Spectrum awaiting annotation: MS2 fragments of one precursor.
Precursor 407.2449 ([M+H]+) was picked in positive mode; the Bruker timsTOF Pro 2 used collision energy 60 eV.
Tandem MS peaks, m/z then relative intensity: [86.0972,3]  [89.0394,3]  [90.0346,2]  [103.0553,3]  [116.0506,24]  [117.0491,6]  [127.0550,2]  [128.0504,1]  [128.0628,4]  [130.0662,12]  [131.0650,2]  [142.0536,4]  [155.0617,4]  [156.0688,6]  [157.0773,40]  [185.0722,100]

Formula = C24H30N4O2
Smiles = Cc1ccn(-c2ccc(C(=O)N3CCC4(CC3)CC4C(=O)N3CCCCC3)cc2)n1
